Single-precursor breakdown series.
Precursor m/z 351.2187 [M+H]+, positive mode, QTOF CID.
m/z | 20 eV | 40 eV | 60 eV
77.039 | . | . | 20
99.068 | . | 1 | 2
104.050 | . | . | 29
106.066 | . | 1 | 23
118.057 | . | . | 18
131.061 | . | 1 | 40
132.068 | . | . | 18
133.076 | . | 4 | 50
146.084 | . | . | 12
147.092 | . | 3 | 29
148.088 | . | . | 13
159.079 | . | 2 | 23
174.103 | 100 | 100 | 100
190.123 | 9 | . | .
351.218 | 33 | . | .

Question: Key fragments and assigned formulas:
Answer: 174.103 C10H12N3+; 159.079 C11H11O+; 148.088 C8H10N3+; 147.092 C9H11N2+; 146.084 C9H10N2+; 133.076 C8H9N2+; 132.068 C8H8N2+; 131.061 C8H7N2+
Question: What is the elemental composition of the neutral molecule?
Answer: C21H26N4O
Question: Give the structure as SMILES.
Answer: Cc1cc(C)c(C#N)c(N(C)CC2OCCN(C)C2c2ccccc2)n1
